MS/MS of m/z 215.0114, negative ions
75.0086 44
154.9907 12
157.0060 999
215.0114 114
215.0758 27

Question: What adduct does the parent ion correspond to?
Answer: [M-H]-
Question: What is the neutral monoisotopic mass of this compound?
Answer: 216.0189
Question: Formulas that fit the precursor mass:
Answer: C7H11ClF2OS (-0.2 ppm), C9H9ClO4 (-1.2 ppm), C8H9FN2S2 (-2.0 ppm); 9 CHNOPSFCl formulas within 5 ppm
Question: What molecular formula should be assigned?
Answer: C9H9ClO4
Question: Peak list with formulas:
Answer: 157.0060 C7H6ClO2-, 75.0086 C2H3O3-
Question: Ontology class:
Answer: Benzene and substituted derivatives / Phenoxyacetic acid derivatives
Question: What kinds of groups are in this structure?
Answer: carboxylic acid, alcohol, benzene ring, aryl chloride
Question: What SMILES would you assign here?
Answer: c1cc(OCC(=O)O)c(CO)cc1Cl
Question: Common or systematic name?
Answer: Cloxyfonac
Question: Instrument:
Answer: Orbitrap ID-X
Question: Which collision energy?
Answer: NCE 15%
